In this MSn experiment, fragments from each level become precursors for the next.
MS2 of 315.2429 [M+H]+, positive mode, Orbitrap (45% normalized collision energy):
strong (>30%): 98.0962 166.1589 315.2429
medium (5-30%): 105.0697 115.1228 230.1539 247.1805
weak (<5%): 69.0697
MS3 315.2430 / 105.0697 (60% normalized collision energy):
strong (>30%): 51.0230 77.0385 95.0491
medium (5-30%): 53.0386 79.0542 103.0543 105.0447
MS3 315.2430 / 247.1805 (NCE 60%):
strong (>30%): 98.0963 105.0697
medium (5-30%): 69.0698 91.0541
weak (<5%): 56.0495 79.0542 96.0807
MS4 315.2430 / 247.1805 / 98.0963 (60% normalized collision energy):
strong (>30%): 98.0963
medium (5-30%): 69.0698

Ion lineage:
C20H31N2O+, minus C12H22N2O gives C8H9+
C20H31N2O+, minus C5H8 gives C15H23N2O+, minus C9H11NO gives C6H12N+
Question: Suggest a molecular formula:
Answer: C20H30N2O
Question: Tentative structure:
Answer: O=C(CCc1ccccc1)NCC1CCN(C2CCCC2)CC1
